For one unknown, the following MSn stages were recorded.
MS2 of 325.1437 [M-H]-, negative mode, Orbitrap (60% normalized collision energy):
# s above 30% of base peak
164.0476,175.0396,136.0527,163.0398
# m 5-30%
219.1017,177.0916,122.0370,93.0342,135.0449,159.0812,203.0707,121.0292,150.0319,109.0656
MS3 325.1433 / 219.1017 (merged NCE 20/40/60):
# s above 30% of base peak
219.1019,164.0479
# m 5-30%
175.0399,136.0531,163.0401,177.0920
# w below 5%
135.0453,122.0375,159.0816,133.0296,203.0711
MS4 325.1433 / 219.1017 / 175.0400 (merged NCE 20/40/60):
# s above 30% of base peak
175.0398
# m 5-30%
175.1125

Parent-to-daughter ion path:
C20H21O4-, minus C7H6O gives C13H15O3-, minus C3H8 gives C10H7O3-
Elemental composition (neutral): C20H22O4
Compound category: Phenylpropanoids and polyketides > Linear 1,3-diarylpropanoids > Chalcones and dihydrochalcones
Report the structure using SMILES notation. CC(C)=CCc1c(O)ccc(C(=O)CCc2ccc(O)cc2)c1O
